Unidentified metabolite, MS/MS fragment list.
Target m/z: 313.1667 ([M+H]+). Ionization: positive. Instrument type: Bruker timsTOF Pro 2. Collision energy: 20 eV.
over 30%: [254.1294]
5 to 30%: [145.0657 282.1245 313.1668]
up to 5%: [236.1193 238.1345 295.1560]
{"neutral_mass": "312.1586", "precursor_ion": "C17H21N4O2+", "fragments": "282.1245 C16H16N3O2+, 254.1294 C15H16N3O+, 145.0657 C10H9O+", "neutral_losses": "CH5N (methylamine) to 282.1245", "formula": "C17H20N4O2", "rdbe": "10", "groups": "amide, benzene ring, imidazole", "smiles": "CNC(=O)C(Cc1c[nH]cn1)NC(=O)c1cccc(C2CC2)c1"}
